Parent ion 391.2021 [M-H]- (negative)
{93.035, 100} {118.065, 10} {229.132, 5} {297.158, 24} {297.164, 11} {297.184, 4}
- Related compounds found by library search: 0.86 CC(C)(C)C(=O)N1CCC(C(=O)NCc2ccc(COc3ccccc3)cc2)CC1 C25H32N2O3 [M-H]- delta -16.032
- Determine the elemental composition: C24H28N2O3
- State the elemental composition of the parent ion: C24H27N2O3-
- Fragment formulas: 297.158 C18H21N2O2-; 118.065 C8H8N-; 93.035 C6H5O-
- Which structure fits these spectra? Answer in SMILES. C1CN(C(=O)C2CC2)CCC1C(=O)NCc1ccc(COc2ccccc2)cc1
- Which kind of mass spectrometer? Bruker timsTOF Pro 2
- Energy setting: 40 eV
- CCS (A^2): 211.8
